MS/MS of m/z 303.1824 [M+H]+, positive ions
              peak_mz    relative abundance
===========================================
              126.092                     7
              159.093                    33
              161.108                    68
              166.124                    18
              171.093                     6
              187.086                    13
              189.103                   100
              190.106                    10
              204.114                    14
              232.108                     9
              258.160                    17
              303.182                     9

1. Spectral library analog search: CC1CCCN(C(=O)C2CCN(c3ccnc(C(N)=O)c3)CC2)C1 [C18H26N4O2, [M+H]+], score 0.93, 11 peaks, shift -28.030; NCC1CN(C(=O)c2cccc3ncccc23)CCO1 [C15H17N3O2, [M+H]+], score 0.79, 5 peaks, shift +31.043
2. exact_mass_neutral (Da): 302.1743
3. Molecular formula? C16H22N4O2
4. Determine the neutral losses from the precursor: CH3NO (formamide (or NH3 + CO)) to 258.160, C4H9N (pyrrolidine) to 232.108
5. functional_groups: amide; pyridine; piperidine; pyrrolidine
6. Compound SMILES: NC(=O)c1cc(N2CCC(C(=O)N3CCCC3)CC2)ccn1
7. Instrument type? Bruker timsTOF Pro 2
8. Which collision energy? 40 eV
9. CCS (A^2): 177.3
